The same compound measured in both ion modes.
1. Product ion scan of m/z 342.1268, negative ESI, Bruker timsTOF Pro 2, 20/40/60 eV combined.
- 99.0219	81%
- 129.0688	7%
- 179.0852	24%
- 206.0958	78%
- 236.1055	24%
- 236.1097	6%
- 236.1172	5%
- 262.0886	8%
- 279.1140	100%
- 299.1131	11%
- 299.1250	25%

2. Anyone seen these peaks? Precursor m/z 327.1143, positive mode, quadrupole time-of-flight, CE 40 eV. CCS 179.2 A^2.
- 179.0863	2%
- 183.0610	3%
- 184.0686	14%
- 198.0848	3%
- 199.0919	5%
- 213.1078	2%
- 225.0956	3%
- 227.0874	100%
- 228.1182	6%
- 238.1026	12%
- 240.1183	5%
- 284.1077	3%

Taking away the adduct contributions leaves 343.1341 from 342.1268 as [M-H]-, 343.1336 from 327.1143 as [M+H-NH3]+.
Q: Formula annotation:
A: C18H18FN3O3
Q: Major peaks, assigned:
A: from the [M-H]- precursor, 279.1140 C17H15N2O2-; 179.0852 C14H11-
Q: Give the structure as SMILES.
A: O=C(N)C(NC(=O)c1ccc(-c2ccc(C)c(C)c2)cc1F)C(N)=O
